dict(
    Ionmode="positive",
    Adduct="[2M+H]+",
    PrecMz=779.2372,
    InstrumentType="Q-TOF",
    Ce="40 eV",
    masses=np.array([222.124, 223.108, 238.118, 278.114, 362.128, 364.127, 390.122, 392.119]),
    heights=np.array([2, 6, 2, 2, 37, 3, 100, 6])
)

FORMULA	C19H20ClN3O4
GROUPS	amide, lactam, benzene ring, piperazine, aryl chloride
SMILES	O=C1NCCN(C(=O)c2coc(C3CCOCC3)n2)C1c1ccccc1Cl
NAME	3-(2-chlorophenyl)-4-[2-(oxan-4-yl)-1,3-oxazole-4-carbonyl]piperazin-2-one
